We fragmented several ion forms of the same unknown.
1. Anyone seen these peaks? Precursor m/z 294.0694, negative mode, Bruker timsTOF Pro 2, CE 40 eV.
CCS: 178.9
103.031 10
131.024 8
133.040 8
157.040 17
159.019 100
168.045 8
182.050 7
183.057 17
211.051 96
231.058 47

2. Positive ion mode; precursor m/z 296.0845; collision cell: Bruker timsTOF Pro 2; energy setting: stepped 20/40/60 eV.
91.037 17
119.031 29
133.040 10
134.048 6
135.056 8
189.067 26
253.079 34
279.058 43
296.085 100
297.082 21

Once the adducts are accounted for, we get 295.0767 from 294.0694 as [M-H]-; 295.0772 from 296.0845 as [M+H]+.
1. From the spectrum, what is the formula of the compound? C13H11F2N3O3
2. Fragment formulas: from the [M-H]- precursor, 231.058 C12H8FN2O2-, 211.051 C12H7N2O2-, 183.057 C11H7N2O-, 159.019 C8H3N2O2-, 157.040 C9H5N2O-
3. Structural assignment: NC(=O)c1nc2cc(NC(=O)C3CC(F)(F)C3)ccc2o1
